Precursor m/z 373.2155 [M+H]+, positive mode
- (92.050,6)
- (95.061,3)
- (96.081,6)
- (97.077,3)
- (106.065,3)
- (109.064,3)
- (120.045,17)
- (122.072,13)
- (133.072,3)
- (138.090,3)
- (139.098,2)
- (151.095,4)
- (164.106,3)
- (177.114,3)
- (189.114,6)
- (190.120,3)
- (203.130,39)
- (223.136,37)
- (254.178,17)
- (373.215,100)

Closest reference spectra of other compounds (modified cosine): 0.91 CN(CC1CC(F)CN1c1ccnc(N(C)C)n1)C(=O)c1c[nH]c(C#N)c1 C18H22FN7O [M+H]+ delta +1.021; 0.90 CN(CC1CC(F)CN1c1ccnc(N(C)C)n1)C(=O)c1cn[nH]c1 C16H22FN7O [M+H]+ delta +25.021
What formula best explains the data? C19H25FN6O
Annotate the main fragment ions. 254.178 C12H21FN5+; 223.136 C11H16FN4+; 203.130 C11H15N4+; 189.114 C10H13N4+; 122.072 C6H8N3+; 120.045 C7H6NO+; 96.081 C6H10N+; 92.050 C6H6N+
Functional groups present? amide; pyridine; pyrrolidine; pyrimidine
Q: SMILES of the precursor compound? CN(CC1CC(F)CN1c1ccnc(N(C)C)n1)C(=O)Cc1cccnc1
Instrument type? Bruker timsTOF Pro 2
CE: 20/40/60 eV combined
CCS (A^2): 180.8
